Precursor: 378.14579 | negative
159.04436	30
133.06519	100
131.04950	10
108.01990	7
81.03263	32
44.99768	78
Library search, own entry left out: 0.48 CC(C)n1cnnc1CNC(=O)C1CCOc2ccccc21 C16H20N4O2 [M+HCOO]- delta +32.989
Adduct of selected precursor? [M+HCOO]-
From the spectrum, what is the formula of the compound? C20H19N3O2
Which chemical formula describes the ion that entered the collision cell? C21H20N3O4-
Top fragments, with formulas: 108.01990 C4H2N3O-; 81.03263 C3H3N3-
What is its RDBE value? 13
What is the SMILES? O=C(Nc1cnn(Cc2ccccc2)c1)C1CCOc2ccccc21
Instrument: Orbitrap ID-X
CE: NCE 60%
